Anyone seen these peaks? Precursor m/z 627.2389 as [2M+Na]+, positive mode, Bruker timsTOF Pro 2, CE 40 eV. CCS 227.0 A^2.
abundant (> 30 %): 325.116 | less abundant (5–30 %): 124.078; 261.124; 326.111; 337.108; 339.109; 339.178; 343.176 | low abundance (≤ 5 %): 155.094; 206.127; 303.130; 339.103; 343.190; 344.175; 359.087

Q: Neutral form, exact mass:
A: 302.1242
Q: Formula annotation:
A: C14H17F3N2O2
Q: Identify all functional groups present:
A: amide, alcohol, secondary amine, benzene ring, pyrrolidine, trifluoromethyl
Q: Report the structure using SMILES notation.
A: CC(NC(=O)C1CC(O)CN1)c1cccc(C(F)(F)F)c1
